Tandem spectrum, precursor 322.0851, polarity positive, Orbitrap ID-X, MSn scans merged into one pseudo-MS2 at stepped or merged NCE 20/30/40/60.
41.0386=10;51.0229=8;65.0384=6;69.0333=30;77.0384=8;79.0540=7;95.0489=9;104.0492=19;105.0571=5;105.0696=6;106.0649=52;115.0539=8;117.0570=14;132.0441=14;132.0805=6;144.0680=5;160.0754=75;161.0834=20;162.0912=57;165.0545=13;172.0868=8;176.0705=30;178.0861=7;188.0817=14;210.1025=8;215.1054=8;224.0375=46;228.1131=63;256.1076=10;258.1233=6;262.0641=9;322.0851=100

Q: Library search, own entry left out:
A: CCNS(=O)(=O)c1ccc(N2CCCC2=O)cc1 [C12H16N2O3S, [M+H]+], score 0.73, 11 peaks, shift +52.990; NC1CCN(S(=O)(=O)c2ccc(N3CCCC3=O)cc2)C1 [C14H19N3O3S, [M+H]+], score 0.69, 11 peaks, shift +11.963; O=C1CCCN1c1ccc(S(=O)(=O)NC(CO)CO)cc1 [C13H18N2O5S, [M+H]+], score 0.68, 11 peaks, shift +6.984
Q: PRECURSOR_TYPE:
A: [M+H]+
Q: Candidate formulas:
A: C9H13ClF5N5 (-0.4 ppm), C14H15N3O4S (-1.6 ppm), C11H13F2N3O6 (+1.8 ppm), C18H7N7 (+4.8 ppm); 35 CHNOPSFCl formulas within 5 ppm
Q: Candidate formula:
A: C14H15N3O4S
Q: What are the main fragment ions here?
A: 162.0912 C10H12NO+, 160.0754 C10H10NO+, 106.0649 C7H8N+
Q: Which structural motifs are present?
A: lactam; sulfonamide; benzene ring
Q: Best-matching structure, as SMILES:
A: Cc1cc(NS(=O)(=O)c2ccc(N3CCCC3=O)cc2)no1
